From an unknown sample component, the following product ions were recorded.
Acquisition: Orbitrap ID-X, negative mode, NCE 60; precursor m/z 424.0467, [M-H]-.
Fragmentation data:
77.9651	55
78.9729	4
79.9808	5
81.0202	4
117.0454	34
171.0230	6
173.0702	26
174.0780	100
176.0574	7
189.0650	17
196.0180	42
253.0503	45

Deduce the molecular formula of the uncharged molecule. C15H13F2N7O2S2. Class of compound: Benzenesulfonamides. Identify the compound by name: Cdk1/2 Inhibitor III. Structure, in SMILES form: N(c1ccc(S(N)(=O)=O)cc1)c1nc(N)n(C(=S)Nc2c(F)cccc2F)n1.
